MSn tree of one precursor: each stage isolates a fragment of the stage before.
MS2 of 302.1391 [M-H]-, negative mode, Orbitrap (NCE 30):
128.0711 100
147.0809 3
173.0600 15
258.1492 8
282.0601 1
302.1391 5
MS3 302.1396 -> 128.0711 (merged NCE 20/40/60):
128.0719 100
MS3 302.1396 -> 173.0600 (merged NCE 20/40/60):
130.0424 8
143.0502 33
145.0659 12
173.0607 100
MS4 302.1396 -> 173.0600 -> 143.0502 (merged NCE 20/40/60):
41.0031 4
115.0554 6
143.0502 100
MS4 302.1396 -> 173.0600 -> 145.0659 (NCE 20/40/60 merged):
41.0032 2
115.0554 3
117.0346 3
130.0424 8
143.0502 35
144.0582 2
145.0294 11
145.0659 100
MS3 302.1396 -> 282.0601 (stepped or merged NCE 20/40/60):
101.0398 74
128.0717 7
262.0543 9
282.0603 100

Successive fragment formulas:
C17H20NO4- -(C11H10O2)-> C6H10NO2-
C17H20NO4- -(C6H11NO2)-> C11H9O2- -(CH2O)-> C10H7O-
C17H20NO4- -(C6H11NO2)-> C11H9O2- -(CO)-> C10H9O-
Determine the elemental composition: C17H21NO4
Which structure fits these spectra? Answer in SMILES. C1Cc2c(O)cccc2C(C(=O)N2CCCC(C(=O)O)C2)C1
